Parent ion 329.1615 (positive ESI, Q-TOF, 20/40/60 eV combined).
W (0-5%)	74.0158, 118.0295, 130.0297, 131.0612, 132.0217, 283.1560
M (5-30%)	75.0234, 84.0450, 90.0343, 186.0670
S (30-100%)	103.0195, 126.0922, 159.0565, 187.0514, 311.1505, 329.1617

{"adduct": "[M+H]+", "formula": "C17H20N4O3", "smiles": "c1cc(-c2nc(C)no2)ccc1C(=O)NC1CCN(C(C)C)C1=O"}
